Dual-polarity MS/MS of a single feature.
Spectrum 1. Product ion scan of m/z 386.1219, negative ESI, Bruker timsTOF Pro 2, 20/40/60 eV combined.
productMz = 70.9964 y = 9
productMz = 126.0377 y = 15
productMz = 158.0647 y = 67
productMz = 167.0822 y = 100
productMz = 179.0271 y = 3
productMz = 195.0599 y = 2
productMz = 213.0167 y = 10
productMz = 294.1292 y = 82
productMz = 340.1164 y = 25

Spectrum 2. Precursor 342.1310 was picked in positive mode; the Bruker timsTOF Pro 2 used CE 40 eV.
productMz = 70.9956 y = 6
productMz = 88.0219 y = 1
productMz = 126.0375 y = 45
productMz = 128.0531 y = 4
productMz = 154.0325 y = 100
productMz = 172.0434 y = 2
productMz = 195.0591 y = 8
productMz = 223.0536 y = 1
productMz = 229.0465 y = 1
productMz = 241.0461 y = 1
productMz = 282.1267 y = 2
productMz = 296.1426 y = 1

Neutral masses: 341.1237 from 386.1219 as [M+HCOO]-, 341.1237 from 342.1310 as [M+H]+.
Assigned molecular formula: C15H23N3O2S2. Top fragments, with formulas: from the [M+H]+ precursor, 195.0591 C9H11N2OS+; 154.0325 C7H8NOS+; 128.0531 C6H10NS+; 126.0375 C6H8NS+; 70.9956 C3H3S+. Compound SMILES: CCc1nc(C)c(C(=O)N2CSCC2C(=O)NC(C)CC)s1.
